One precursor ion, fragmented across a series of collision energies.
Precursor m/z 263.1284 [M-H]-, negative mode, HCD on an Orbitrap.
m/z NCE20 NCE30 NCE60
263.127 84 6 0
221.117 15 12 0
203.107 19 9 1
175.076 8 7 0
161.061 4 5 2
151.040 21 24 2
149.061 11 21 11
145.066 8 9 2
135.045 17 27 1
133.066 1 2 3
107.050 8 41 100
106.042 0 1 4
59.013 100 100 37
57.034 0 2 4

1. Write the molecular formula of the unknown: C15H20O4
2. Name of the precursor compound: Ligustiphenol
3. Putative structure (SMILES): Cc1ccc(C(C)(O)C(=O)C=CC(C)(C)O)c(O)c1
